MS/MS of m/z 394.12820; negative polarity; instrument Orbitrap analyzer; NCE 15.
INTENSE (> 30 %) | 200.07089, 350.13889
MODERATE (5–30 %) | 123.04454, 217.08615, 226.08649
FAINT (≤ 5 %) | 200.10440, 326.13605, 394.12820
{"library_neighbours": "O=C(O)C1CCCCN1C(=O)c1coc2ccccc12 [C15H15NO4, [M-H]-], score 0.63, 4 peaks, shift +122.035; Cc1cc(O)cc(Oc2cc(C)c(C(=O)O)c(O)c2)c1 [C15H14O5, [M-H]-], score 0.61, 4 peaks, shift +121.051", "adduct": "[M-H]-", "neutral_mass": "395.1369", "formula": "C22H21NO6", "precursor_ion": "C22H20NO6-", "smiles": "COc1ccc2c(C)c(CCC(=O)NC(C(=O)O)c3ccccc3)c(=O)oc2c1", "name": "2-[3-(7-METHOXY-4-METHYL-2-OXO-2H-CHROMEN-3-YL)PROPANAMIDO]-2-PHENYLACETIC ACID"}
